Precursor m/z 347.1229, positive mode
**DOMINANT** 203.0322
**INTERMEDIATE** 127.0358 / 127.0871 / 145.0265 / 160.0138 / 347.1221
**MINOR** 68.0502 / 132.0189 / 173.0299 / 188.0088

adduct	[M+H]+
candidate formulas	C15H17F3N2O4 (+4.6 ppm), C13H28ClO4PS (+6.3 ppm), C10H16ClFN10O (-7.2 ppm); 90 CHNOPSFCl formulas within 10 ppm
formula	C15H17F3N2O4
fragments	203.0322 C9H6F3O2+; 160.0138 C7H3F3O+; 145.0265 C7H4F3+
smiles	COc1cc(C(F)(F)F)ccc1C(=O)N1CC(O)C(CC(N)=O)C1
instrument	Bruker timsTOF Pro 2
collision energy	stepped 20/40/60 eV
